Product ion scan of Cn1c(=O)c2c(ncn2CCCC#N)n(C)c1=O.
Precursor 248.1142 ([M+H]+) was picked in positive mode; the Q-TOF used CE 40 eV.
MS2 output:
68.0498 3 C4H6N+
69.0452 7
95.0607 9
96.0560 25
124.0509 100
136.0874 3
163.0981 4 C8H11N4+
181.0723 29 C7H9N4O2+
191.0926 6 C9H11N4O+
